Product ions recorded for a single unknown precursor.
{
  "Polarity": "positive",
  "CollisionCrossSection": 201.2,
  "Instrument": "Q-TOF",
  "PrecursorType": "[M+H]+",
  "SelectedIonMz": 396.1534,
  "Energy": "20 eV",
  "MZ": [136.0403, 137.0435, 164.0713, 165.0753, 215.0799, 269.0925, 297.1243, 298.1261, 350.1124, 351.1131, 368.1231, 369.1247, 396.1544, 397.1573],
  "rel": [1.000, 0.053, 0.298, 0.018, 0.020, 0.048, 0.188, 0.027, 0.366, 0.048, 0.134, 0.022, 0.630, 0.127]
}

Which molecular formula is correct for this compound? C19H20F3N3O3. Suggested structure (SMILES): CCOc1nc(C)ccc1C(=O)Nc1cc(C(=O)NCC(F)(F)F)ccc1C. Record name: 2-ethoxy-6-methyl-N-{2-methyl-5-[(2,2,2-trifluoroethyl)carbamoyl]phenyl}pyridine-3-carboxamide.
